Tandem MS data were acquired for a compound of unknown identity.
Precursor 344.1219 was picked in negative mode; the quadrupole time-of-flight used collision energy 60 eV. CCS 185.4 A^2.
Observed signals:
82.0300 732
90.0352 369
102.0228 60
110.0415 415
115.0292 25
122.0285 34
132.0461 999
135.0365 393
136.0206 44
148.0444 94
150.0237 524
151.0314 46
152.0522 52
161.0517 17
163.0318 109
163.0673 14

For [M-H]- the neutral molecule weighs 344.1219 + 1.0073 = 345.1292.
Mass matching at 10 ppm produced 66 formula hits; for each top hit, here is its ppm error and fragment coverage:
C18H17F2N3O2 +0.8 ppm, 100%
C15H18F3N3O3 -2.5 ppm, 100%
C21H16FN3O +4.2 ppm, 100%
C10H16FN9O4 -5.1 ppm, 100%
The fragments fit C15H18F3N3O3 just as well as C18H17F2N3O2, but the true formula is C18H17F2N3O2 (+0.8 ppm, RDBE 11).
Candidate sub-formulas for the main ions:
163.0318 C8H4FN2O-, loss of C10H12FNO
150.0237 C7H3FN2O-, loss of C11H13FNO
148.0444 C8H5FN2-, loss of C10H11FNO2
135.0365 C7H4FN2-, loss of C11H12FNO2
110.0415 C6H5FN-, loss of C12H11FN2O2
102.0228 C6H2N2-, loss of C12H14F2NO2
90.0352 C6H4N-, loss of C12H12F2N2O2
Our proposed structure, CC(=O)Nc1ccc(F)c(C(=O)Nc2ccc(F)cc2NC2CC2)c1, matches the formula C18H17F2N3O2.
